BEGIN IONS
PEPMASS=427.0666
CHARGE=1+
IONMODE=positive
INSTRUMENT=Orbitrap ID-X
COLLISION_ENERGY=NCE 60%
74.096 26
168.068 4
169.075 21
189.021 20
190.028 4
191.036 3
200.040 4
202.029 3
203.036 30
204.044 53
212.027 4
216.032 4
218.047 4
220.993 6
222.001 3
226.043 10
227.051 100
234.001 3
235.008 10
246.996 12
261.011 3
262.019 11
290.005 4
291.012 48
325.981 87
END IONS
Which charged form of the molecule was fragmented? [M+H]+. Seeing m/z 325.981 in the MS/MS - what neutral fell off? C5H11NO. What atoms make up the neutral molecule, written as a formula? C17H19ClN4O3S2. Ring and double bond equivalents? 10. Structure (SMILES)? C(=O)(CSc1ncc2c(n1)-c1cc(Cl)ccc1N(C)S2(=O)=O)N(CC)CC.
